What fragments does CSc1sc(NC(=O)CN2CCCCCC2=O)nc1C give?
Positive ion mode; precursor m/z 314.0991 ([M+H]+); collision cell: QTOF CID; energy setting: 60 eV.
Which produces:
large, 30-100%: 98.0971 | medium, 5-30%: 81.0711, 126.0920, 145.9974, 154.0869 | small, 0-5%: 79.0545, 95.0500, 113.0173, 161.0214
Ion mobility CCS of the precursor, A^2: 173.2
